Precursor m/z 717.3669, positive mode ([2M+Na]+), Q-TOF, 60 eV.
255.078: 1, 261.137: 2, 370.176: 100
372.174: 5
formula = C15H29N3O4S
